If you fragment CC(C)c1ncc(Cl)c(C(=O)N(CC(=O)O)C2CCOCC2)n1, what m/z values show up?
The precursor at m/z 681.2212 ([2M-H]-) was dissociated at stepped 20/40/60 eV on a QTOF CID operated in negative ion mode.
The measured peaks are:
{155.0381 / 0.32 | 268.1223 / 0.17 | 296.1169 / 0.04 | 340.1062 / 1.00}
